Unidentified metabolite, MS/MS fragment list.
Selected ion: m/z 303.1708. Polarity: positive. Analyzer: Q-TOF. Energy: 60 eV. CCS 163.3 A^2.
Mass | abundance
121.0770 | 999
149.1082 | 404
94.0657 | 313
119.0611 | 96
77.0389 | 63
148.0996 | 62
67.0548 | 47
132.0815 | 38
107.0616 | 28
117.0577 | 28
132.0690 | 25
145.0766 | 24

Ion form [M+H]+; neutral M computed as 303.1708 - 1.0073 = 302.1635.
Of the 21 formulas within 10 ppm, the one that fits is C17H22N2O3 (+1.6 ppm, RDBE 8).
The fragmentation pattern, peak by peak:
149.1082 C9H13N2+, loss of C8H10O3
148.0996 C9H12N2+, loss of C8H11O3
132.0815 C9H10N+, loss of C8H13NO3
121.0770 C7H9N2+, loss of C10H14O3
119.0611 C7H7N2+, loss of C10H16O3
94.0657 C6H8N+, loss of C11H15NO3
77.0389 C6H5+, loss of C11H18N2O3; phenyl
67.0548 C5H7+, loss of C12H16N2O3
Structure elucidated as CC(=O)N1CCCN(C(=O)C2CCCOC2)c2ccccc21; its formula is C17H22N2O3.
